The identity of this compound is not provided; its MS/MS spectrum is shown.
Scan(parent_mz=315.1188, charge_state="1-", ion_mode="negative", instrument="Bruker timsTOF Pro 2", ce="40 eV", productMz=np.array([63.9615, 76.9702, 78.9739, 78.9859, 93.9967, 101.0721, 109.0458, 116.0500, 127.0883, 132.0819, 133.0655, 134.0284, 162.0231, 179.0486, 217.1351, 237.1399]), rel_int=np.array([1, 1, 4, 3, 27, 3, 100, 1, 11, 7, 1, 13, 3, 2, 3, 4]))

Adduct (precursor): [M-H]-. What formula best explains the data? C14H21FN2O3S. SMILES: CC(Cc1ccccc1F)NC(=O)C(C)(C)NS(C)(=O)=O.
